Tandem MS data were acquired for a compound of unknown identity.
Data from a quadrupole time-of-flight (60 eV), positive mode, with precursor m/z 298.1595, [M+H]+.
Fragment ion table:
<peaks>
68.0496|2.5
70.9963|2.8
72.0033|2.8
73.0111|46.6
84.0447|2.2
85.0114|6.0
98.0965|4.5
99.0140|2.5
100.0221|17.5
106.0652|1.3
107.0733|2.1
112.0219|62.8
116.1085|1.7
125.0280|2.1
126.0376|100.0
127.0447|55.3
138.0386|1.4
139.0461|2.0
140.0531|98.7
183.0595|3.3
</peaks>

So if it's [M+H]+, the molecule itself is 298.1595 - 1.0073 = 297.1522 Da.
Taking C14H23N3O2S from the 23 candidates at 10 ppm (+3.8 ppm error, RDBE 5).
My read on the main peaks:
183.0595 C8H11N2OS+, loss of C6H13NO
140.0531 C7H10NS+, loss of C7H14N2O2
127.0447 C6H9NS+, loss of C8H15N2O2
126.0376 C6H8NS+, loss of C8H16N2O2
112.0219 C5H6NS+, loss of C9H18N2O2
100.0221 C4H6NS+, loss of C10H18N2O2
98.0965 C6H12N+, loss of C8H12N2O2S
Structure: C1C(C)OC(C)CN1C(=O)NCC(C)c1ncc(C)s1 (C14H23N3O2S).
